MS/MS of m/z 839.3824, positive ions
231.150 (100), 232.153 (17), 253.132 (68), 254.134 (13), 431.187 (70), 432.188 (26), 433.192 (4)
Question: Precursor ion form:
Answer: [2M+Na]+
Question: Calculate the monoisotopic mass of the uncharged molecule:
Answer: 408.1962
Question: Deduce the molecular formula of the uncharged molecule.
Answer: C23H25FN4O2
Question: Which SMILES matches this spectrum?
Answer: Cc1ccc(-c2noc(C(C)N3CCCC(C(=O)Nc4ccccc4)C3)n2)cc1F
Question: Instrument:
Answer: Bruker timsTOF Pro 2
Question: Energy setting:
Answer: 60 eV
Question: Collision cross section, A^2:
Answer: 270.9
